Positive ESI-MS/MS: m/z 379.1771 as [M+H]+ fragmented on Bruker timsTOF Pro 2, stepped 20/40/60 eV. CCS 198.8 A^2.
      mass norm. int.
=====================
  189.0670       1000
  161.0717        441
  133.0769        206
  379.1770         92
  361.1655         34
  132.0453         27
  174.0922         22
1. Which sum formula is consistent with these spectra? C21H22N4O3
2. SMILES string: CC1CC(NC(=O)c2ccc3oc(N(C)C)nc3c2)C(=O)N1c1ccccc1
